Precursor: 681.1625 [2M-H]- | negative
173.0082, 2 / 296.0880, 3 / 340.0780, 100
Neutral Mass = 341.0846
Formula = C14H16FN3O4S
Instrument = Bruker timsTOF Pro 2
Collision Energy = 20 eV
Ccs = 236.1
